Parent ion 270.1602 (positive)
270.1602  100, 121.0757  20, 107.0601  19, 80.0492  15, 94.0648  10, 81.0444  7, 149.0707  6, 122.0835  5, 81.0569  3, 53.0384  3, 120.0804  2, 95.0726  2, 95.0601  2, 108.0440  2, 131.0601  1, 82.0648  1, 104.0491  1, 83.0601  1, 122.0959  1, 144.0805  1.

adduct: [M+H]+
neutral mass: 269.1528
candidate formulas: C16H19N3O (+0.4 ppm), C8H21ClFN7 (-0.7 ppm), C8H23N5O3S (+2.8 ppm), C13H20FN3O2 (-3.8 ppm)
formula: C16H19N3O
fragments: 121.0757 C7H9N2+, 107.0601 C6H7N2+, 94.0648 C6H8N+, 81.0444 C4H5N2+, 80.0492 C5H6N+
groups: amide; benzene ring; imidazole
smiles: Cc1ccc(NC(=O)C2CC2c2cncn2C)cc1C
name: rac-(1R,2R)-N-(3,4-dimethylphenyl)-2-(1-methyl-1H-imidazol-5-yl)cyclopropane-1-carboxamide
instrument: Orbitrap ID-X
collision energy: stepped or merged NCE 15/20/60
